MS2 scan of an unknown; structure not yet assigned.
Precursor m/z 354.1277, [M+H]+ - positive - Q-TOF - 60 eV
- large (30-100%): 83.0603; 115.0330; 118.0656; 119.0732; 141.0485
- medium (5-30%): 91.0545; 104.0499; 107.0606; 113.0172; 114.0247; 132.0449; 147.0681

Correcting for [M+H]+, the parent compound comes out at 354.1277 - 1.0073 = 353.1204 Da.
Of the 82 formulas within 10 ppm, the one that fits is C19H19N3O2S (+1.8 ppm, RDBE 12).
Diagnostic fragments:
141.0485 C6H9N2S+, loss of C13H11NO2
132.0449 C8H6NO+, loss of C11H14N2OS
119.0732 C8H9N+, loss of C11H11N2O2S
118.0656 C8H8N+, loss of C11H12N2O2S
115.0330 C4H7N2S+, loss of C15H13NO2
114.0247 C4H6N2S+, loss of C15H14NO2
113.0172 C4H5N2S+, loss of C15H15NO2
104.0499 C7H6N+, loss of C12H14N2O2S
83.0603 C4H7N2+, loss of C15H13NO2S
The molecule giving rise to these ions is CC(Sc1nccn1C)C(=O)Nc1ccc(Oc2ccccc2)cc1 (C19H19N3O2S).
The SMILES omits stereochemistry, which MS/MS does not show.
